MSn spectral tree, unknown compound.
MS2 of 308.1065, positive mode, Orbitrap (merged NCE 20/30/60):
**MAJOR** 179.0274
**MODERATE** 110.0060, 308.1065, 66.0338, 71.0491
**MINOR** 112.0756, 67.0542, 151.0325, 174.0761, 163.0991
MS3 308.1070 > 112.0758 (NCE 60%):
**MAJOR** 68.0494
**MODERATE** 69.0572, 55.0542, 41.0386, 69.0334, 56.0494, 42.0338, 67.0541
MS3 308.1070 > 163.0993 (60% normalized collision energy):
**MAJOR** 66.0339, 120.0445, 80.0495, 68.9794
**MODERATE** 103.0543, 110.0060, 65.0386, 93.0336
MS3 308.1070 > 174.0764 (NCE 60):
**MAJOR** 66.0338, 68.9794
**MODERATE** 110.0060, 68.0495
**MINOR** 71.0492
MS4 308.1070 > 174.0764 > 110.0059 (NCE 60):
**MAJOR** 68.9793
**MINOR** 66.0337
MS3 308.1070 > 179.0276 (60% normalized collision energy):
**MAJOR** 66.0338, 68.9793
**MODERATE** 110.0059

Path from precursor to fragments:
C14H18N3O3S+ -(C8H8N2O2S)-> C6H10NO+
C14H18N3O3S+ -(C6H11NO2)-> C8H7N2OS+
Q: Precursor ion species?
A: [M+H]+
Q: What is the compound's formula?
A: C14H17N3O3S
Q: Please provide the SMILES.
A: Cc1nn(C)c2sc(C(=O)N3CCC(CC(=O)O)C3)cc12
